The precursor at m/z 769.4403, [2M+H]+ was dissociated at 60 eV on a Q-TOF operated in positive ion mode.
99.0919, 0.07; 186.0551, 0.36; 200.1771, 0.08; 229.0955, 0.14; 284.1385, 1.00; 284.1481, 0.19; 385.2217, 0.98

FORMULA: C21H28N4O3
PRECURSOR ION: C42H57N8O6+
FRAGMENTS: 385.2217 C21H29N4O3+; 284.1385 C16H18N3O2+; 200.1771 C10H22N3O+; 186.0551 C11H8NO2+; 99.0919 C5H11N2+
RDBE: 10
SMILES: CCC(C)NC(=O)CN1CCN(C(=O)c2c(O)nc3ccccc3c2C)CC1
NAME: N-(butan-2-yl)-2-[4-(2-hydroxy-4-methylquinoline-3-carbonyl)piperazin-1-yl]acetamide
